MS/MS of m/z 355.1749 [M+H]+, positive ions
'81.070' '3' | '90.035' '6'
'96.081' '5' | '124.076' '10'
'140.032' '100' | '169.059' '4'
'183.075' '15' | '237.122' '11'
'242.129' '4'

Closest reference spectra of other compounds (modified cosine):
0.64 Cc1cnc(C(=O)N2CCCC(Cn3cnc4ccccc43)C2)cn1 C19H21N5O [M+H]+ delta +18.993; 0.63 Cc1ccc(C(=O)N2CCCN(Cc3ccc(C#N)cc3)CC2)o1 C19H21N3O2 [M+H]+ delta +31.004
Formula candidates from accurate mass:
C12H19FN10O2 (-0.1 ppm), C17H21F3N4O (+2.5 ppm), C11H26N6O5S (-2.6 ppm), C10H24FN8O3P (-4.7 ppm), C14H25F3N4OS (-7.0 ppm); 51 CHNOPSFCl formulas within 10 ppm
Give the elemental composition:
C17H21F3N4O
Q: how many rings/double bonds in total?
8
Structure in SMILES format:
CN(CC(F)(F)F)C(=O)N1CCCC(Cn2cnc3ccccc32)C1
Instrument:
Bruker timsTOF Pro 2
CE:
40 eV
CCS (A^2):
178.8
